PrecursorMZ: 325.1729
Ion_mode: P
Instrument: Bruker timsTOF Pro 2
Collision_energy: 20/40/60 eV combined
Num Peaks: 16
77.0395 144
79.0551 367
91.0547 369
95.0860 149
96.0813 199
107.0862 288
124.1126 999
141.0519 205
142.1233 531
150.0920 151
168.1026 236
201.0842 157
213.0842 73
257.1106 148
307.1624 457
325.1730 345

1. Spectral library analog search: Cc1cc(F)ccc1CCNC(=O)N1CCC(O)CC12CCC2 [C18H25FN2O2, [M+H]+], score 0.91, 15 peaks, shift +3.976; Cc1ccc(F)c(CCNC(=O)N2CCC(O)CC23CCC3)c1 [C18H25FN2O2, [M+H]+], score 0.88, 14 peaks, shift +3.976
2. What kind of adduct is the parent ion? [M+H]+
3. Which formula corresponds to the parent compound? C17H22F2N2O2
4. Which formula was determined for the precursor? C17H23F2N2O2+
5. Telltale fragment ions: 91.0547 = benzyl/tropylium
6. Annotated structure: O=C(NC(c1ccccc1)C(F)F)N1CCC(O)CC12CCC2
